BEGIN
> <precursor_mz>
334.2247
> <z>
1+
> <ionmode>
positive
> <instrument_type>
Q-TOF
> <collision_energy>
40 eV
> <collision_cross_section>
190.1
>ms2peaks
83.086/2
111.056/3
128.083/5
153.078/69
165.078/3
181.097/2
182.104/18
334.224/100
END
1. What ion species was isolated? [M+H]+
2. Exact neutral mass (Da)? 333.2165
3. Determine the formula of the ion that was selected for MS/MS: C17H28N5O2+
4. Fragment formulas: 182.104 C7H12N5O+; 153.078 C6H9N4O+
5. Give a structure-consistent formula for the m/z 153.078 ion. C6H9N4O+
6. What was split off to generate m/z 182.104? C10H16O
7. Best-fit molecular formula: C17H27N5O2
8. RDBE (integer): 7
9. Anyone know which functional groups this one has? amide, lactam
10. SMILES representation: CC(C)C1CCC(C(=O)NCc2nnc3n2CCN(C)C3=O)CC1
